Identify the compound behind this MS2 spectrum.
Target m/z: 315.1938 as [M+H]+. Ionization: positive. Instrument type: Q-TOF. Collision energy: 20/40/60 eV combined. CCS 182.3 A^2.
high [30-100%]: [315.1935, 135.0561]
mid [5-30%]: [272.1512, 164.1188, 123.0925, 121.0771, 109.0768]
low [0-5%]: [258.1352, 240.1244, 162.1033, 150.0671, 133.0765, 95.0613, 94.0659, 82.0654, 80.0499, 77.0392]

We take [M+H]+, so the intact neutral weighs 315.1938 - 1.0073 = 314.1865 Da.
Within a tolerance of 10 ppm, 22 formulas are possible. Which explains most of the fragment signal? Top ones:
C13H23FN6O2 -0.4 ppm, 97%
C14H27N4O2P -2.0 ppm, 100%
C16H22N6O +3.2 ppm, 100%
C13H26N6OS -7.5 ppm, 90%
Equal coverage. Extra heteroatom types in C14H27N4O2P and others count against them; C16H22N6O stands (+3.2 ppm, RDBE 9).
Diagnostic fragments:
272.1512 C14H18N5O+, loss of C2H5N
164.1188 C9H14N3+, loss of C7H9N3O
162.1033 C9H12N3+, loss of C7H11N3O
135.0561 C7H7N2O+, loss of C9H16N4
133.0765 C8H9N2+, loss of C8H14N4O
123.0925 C7H11N2+, loss of C9H12N4O
121.0771 C7H9N2+, loss of C9H14N4O
109.0768 C6H9N2+, loss of C10H14N4O
Possible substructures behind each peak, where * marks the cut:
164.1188 *C1CN(C)CC1c1cncn1C
162.1033 *C1CN(C)CC1c1cncn1C
135.0561 *C(=O)c1cc2n(n1)CCC2
109.0768 *c1cc2n(n1)CCC2
Compound: CN1CC(NC(=O)c2cc3n(n2)CCC3)C(c2cncn2C)C1; Formula: C16H22N6O
